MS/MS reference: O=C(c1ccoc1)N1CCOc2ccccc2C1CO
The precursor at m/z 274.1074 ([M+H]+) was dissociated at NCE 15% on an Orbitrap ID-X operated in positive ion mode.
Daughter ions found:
INTENSE, above 30% of base peak at m/z 138.0545 [C7H8NO2+].
MODERATE, 5-30% at m/z 274.1074 [C15H16NO4+],256.0966 [C15H14NO3+],95.0124 [C5H3O2+].
FAINT, below 5% at m/z 162.0909 [C10H12NO+].
